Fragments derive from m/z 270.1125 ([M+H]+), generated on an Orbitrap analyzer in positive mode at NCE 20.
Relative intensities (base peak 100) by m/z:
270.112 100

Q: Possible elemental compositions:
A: C16H15NO3 (+0.1 ppm), C9H15N7OS (-2.4 ppm), C9H21ClN3O2P (-2.9 ppm); 13 CHNOPSFCl formulas within 5 ppm
Q: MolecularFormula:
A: C16H15NO3
